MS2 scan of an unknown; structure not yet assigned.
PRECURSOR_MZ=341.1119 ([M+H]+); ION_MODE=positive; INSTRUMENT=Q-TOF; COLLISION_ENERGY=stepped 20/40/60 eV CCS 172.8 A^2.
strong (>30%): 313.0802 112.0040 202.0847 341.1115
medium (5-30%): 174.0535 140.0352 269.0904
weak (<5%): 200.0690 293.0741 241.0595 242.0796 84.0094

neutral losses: C2H4 (ethylene) to 313.0802
formula: C16H15F3N2O3
smiles: CCOc1nc(C(=O)N2CCCc3c2cccc3C(F)(F)F)co1
